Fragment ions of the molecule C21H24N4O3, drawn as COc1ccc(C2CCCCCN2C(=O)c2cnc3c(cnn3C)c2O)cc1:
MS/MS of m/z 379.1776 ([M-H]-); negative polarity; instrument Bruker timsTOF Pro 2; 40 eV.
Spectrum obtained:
146.0613:17 147.0439:86 175.0389:31 188.1083:8 290.0817:11 295.0836:8 308.0915:19 321.0986:15 335.1142:8 346.1418:20 361.1665:15 379.1769:100
Ion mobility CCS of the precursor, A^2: 196.2
